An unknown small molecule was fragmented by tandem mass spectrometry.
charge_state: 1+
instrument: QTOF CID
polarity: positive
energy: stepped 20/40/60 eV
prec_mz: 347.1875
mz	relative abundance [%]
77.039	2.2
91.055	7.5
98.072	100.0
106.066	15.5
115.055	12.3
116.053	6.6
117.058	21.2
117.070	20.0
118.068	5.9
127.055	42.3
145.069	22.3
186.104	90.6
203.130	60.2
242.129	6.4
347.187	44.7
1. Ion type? [M+H]+
2. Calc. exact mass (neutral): 346.1794
3. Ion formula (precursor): C21H23N4O+
4. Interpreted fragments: 203.130 C11H15N4+, 186.104 C11H12N3+, 127.055 C10H7+, 117.070 C9H9+, 117.058 C8H7N+, 115.055 C9H7+, 106.066 C7H8N+, 98.072 C4H8N3+
5. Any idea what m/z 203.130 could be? C11H15N4+
6. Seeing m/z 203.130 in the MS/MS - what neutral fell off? C10H8O
7. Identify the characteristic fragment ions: 91.055 = benzyl/tropylium; 77.039 = phenyl
8. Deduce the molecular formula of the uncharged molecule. C21H22N4O
9. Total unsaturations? 13
10. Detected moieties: amide; benzene ring
11. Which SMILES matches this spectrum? Cc1nnc(C(NC(=O)C2CC2c2ccccc2)c2ccccc2)n1C
